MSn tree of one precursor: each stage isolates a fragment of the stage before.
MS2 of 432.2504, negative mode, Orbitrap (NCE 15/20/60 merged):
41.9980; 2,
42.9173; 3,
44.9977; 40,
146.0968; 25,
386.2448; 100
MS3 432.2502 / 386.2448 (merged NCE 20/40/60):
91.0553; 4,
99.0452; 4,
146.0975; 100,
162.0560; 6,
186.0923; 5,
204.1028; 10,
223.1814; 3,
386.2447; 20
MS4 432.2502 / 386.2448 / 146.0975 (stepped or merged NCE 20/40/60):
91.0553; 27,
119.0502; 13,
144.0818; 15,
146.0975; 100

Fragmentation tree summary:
C23H34N3O5-, minus CH2O2 gives C22H32N3O3-, minus C12H20N2O3 gives C10H12N-
{"adduct": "[M+HCOO]-", "formula": "C22H33N3O3", "smiles": "CC1OCC(=O)N(Cc2ccccc2)C1C(=O)NC1CC(C)(C)NC(C)(C)C1"}
